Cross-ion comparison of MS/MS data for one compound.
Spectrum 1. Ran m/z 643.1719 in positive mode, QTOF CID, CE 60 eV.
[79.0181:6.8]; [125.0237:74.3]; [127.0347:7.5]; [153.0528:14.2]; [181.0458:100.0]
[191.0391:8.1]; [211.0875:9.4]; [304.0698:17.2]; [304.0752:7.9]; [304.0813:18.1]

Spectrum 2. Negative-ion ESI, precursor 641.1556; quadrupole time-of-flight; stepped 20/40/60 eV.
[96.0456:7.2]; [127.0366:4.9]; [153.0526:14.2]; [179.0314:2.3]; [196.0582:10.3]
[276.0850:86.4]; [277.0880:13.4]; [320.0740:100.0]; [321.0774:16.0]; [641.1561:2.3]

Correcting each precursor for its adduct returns 321.0823 from 643.1719 as [2M+H]+, 321.0814 from 641.1556 as [2M-H]-.
formula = C16H13F2NO4
fragments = from the [2M+H]+ precursor, 181.0458 C10H7F2O+; 125.0237 C6H5O3+; 79.0181 C5H3O+
smiles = O=C(O)c1ccc(CNC(=O)C2CC2c2ccc(F)c(F)c2)o1
